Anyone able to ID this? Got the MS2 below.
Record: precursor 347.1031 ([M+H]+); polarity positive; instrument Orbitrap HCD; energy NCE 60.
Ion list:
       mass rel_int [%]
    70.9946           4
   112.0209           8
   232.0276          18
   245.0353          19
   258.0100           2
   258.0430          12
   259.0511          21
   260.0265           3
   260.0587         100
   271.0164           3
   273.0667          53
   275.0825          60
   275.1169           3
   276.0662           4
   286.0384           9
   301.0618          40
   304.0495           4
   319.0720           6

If [M+H]+ is correct, the neutral compound is 347.1031 - 1.0073 = 346.0958 Da.
formula_candidates=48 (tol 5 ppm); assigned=C15H17F3N2O2S; error=-1.3 ppm; rdbe=7
Fragment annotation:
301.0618 C13H12F3N2OS+, loss of ethanol (C2H6O)
286.0384 C12H9F3N2OS+, loss of C3H9O
275.0825 C12H14F3N2S+, loss of C3H4O2
273.0667 C12H12F3N2S+, loss of C3H6O2 (methyl acetate or propionic acid)
260.0587 C11H11F3N2S+, loss of C4H7O2
259.0511 C11H10F3N2S+, loss of C4H8O2
258.0430 C11H9F3N2S+, loss of C4H9O2
245.0353 C10H8F3N2S+, loss of C5H10O2
232.0276 C9H7F3N2S+, loss of C6H11O2
Substructure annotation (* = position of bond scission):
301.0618 *C(=O)c1sc2nc(C(C)(C)C)cc(C(F)(F)F)c2c1N
275.0825 *c1sc2nc(C(C)(C)C)cc(C(F)(F)F)c2c1N
273.0667 *c1sc2nc(C(C)(C)C)cc(C(F)(F)F)c2c1N
Spectrum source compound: CCOC(=O)c1sc2nc(C(C)(C)C)cc(C(F)(F)F)c2c1N, C15H17F3N2O2S.
